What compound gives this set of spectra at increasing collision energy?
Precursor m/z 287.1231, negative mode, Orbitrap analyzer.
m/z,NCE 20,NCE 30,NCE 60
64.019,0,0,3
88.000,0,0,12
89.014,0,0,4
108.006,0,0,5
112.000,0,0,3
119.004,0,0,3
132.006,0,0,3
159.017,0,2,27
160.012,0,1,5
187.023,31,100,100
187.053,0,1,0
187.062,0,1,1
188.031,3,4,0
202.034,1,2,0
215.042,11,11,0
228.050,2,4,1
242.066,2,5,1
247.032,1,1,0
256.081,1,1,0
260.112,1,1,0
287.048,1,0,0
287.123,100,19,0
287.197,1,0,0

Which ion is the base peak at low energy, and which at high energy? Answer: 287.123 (C11H14F3N6-) and 187.023 (C6H2F3N4-), respectively.
Note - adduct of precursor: [M-H]-. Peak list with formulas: 215.042 C7H4F3N5-; 187.023 C6H2F3N4-. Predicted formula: C11H15F3N6. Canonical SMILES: CCN(C)CCNc1ccc2nnc(C(F)(F)F)n2n1.
